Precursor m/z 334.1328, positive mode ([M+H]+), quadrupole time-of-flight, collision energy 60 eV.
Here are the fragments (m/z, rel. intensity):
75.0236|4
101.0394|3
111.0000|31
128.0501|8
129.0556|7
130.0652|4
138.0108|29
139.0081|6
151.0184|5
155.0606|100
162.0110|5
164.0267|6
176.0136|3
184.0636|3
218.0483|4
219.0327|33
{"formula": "C17H20ClN3O2", "smiles": "Cc1cn(-c2ccccc2Cl)nc1C(=O)N1CCOCCC1C"}
